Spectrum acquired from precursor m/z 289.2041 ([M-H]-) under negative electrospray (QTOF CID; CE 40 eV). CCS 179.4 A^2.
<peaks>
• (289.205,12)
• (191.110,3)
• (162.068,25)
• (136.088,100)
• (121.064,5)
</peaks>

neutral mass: 290.2107
formula: C16H26N4O
precursor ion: C16H25N4O-
fragments: 162.068 C8H8N3O-; 136.088 C7H10N3-
groups: amide, tertiary amine, pyrazole
smiles: Cc1c(C2CC2)n[nH]c1NC(=O)C(C)N1CCCCCC1
